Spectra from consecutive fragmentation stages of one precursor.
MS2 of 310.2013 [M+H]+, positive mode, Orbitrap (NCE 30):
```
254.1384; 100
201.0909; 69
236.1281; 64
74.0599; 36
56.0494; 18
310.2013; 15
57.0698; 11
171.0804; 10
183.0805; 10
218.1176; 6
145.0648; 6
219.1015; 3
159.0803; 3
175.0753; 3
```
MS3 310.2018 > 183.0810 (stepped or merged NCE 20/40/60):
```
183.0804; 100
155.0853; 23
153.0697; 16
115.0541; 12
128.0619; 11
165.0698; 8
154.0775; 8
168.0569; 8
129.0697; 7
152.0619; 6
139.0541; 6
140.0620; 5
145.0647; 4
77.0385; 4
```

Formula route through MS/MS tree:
C17H28NO4+ -(C4H17NO3)-> C13H11O+
{"formula": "C17H27NO4", "class": "Benzenoids / Tetralins", "smiles": "CC(C)(C)NCC(O)COc1cccc2c1CC(O)C(O)C2", "name": "nadolol"}
